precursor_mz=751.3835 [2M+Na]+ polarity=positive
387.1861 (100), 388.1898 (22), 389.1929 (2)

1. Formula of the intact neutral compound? C20H26F2N2O2
2. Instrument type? Bruker timsTOF Pro 2
3. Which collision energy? 60 eV
4. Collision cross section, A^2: 264.4
